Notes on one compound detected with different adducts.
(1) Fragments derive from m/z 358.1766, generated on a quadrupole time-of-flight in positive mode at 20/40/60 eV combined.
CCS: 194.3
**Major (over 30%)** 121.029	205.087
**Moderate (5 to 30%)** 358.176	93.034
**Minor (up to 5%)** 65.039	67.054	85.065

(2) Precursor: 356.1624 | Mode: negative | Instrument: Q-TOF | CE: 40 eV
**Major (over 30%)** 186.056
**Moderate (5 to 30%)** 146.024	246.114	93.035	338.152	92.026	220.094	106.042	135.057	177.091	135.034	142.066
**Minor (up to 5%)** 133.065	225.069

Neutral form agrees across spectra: 357.1693 from 358.1766 as [M+H]+, 357.1697 from 356.1624 as [M-H]-.
- Give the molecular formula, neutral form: C19H23N3O4
- Assign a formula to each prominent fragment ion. from the [M+H]+ precursor, 205.087 C12H13O3+; 121.029 C7H5O2+; 93.034 C6H5O+
- Report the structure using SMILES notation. O=C(NC1CC(O)C1n1cccn1)c1ccc(OC2CCOCC2)cc1
- Name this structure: N-[(1S,2R,3R)-3-hydroxy-2-(1H-pyrazol-1-yl)cyclobutyl]-4-(oxan-4-yloxy)benzamide
